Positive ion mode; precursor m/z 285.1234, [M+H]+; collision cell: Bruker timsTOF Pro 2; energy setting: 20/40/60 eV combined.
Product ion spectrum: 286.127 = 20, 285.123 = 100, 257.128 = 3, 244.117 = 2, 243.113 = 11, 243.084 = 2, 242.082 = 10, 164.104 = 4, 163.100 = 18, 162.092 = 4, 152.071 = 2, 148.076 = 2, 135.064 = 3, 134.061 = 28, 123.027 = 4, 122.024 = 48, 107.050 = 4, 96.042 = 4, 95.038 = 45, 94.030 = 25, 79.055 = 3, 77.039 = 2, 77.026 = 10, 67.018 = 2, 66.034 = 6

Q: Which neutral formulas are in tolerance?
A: C16H16N2O3 (+0.1 ppm), C13H20ClF3O (+2.3 ppm), C9H13FN8O2 (+5.5 ppm), C16H19ClF2 (+6.3 ppm); 32 CHNOPSFCl formulas within 10 ppm
Q: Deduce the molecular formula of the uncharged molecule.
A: C16H16N2O3
Q: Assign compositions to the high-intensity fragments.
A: 163.100 C10H13NO+, 134.061 C8H8NO+, 122.024 C6H4NO2+, 95.038 C5H5NO+, 94.030 C5H4NO+
Q: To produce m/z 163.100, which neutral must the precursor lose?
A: C6H4NO2
Q: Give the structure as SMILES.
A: c1c(C(=O)N2CC(C)Oc3cc(C)ccc32)cc[nH]c1=O
